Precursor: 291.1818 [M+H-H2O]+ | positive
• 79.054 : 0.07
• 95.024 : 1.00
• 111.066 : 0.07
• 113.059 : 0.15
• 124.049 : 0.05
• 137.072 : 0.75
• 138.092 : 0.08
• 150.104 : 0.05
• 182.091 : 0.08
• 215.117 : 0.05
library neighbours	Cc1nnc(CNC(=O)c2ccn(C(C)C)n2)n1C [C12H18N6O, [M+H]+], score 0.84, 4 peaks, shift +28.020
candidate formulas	C15H24N4O3 (+0.8 ppm), C15H32O2S2 (+2.3 ppm), C12H25FN4O4 (-2.9 ppm), C13H29N2O4P (-4.6 ppm), C15H24F4N2 (-8.0 ppm); 15 CHNOPSFCl formulas within 10 ppm
formula	C15H24N4O3
smiles	CNC(=O)CC1(O)CCCN(C(=O)c2cn(C(C)C)cn2)C1
instrument	Bruker timsTOF Pro 2
collision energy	40 eV
ccs	167.8
